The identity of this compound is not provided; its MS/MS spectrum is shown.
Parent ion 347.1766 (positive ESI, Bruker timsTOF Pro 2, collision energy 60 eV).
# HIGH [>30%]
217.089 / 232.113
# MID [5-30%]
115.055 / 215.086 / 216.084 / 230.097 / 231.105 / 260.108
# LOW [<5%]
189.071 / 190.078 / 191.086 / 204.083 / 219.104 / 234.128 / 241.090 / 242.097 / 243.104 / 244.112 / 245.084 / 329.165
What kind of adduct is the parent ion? [M+H]+. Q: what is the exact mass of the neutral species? 346.1681. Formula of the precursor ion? C22H23N2O2+. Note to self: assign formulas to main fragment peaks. 232.113 C17H14N+, 231.105 C17H13N+, 217.089 C16H11N+. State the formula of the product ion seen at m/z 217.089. C16H11N+. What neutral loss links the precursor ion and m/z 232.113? C5H9NO2. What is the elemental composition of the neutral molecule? C22H22N2O2. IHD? 13. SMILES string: Cc1nc2ccccc2c(-c2ccccc2)c1CC(=O)N1CCC(O)C1.
